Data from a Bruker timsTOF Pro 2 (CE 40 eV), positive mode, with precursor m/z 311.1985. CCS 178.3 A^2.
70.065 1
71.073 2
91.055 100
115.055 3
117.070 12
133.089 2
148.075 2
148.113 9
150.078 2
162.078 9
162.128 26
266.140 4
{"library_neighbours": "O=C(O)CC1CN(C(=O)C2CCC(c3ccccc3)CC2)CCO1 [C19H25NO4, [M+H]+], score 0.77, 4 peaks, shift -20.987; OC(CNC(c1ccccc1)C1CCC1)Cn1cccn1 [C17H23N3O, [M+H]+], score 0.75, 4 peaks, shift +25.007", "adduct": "[M+H]+", "formula": "C17H22N6", "fragments": "162.128 C11H16N+; 117.070 C9H9+; 91.055 C7H7+", "rdbe": "10", "smiles": "Cc1cc(NCC(Cc2ccccc2)N(C)C)n2ncnc2n1"}
